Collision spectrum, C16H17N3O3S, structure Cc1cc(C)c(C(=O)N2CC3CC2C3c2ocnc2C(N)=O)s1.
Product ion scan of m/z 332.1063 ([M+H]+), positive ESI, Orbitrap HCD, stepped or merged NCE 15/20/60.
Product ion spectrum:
Mass,I(rel),label
139.0212,100,C7H7OS+
332.1064,13,C16H18N3O3S+
67.0543,8,C5H7+
176.0819,7,C9H10N3O+
111.0265,7,C6H7S+
220.0716,4,C10H10N3O3+
95.0493,4,C6H7O+
137.0708,3,C7H9N2O+
